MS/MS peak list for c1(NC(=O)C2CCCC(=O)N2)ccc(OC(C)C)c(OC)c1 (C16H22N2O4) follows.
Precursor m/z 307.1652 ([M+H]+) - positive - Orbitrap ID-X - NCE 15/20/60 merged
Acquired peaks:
Large, 30-100%: 55.0176 [C3H3O+] / 98.0599 [C5H8NO+] / 182.1176 [C10H16NO2+] / 265.1183 [C13H17N2O4+]. Medium, 5-30%: 55.0540 [C4H7+] / 70.0648 [C4H8N+] / 108.0440 [C6H6NO+] / 140.0705 [C7H10NO2+] / 307.1655 [C16H23N2O4+]. Small, 0-5%: 80.0492 [C5H6N+] / 125.0467 [C6H7NO2+].
